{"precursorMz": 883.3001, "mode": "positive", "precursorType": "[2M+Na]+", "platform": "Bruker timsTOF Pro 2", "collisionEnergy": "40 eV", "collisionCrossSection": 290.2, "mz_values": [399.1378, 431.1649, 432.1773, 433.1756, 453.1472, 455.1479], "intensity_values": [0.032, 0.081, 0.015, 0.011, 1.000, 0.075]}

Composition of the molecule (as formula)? C22H26N2O5S
